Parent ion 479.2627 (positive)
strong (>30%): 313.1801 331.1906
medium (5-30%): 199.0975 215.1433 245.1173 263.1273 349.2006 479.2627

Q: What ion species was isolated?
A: [M+H]+
Q: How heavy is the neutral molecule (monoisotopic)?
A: 478.2567
Q: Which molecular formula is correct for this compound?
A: C26H38O8
Q: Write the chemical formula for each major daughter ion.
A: 331.1906 C20H27O4+, 313.1801 C20H25O3+, 263.1273 C15H19O4+, 245.1173 C15H17O3+, 215.1433 C15H19O+
Q: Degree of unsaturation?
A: 8
Q: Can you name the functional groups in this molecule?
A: ester, lactone, epoxide
Q: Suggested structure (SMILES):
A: CC(=O)OC1C(OC(=O)C(C)C)C2(C)OC3(CCC2(C)C2CCCC4(CO4)C12C)COC(=O)C3
Q: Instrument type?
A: Orbitrap ID-X, MSn scans merged into one pseudo-MS2
Q: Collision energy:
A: stepped or merged NCE 20/30/40/60
